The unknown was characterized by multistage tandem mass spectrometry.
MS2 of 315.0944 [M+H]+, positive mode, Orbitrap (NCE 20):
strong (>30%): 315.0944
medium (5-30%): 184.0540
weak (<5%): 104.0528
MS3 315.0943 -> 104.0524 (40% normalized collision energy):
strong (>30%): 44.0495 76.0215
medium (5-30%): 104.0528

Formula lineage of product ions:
C12H19N4O2S2+ -(C8H9N3O2S)-> C4H10NS+
1. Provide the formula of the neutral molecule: C12H18N4O2S2
2. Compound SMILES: C1CN(C(=O)C2CN(c3nc(C)ns3)CCO2)CCS1
3. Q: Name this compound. 4-(3-methyl-1,2,4-thiadiazol-5-yl)-2-(thiomorpholine-4-carbonyl)morpholine
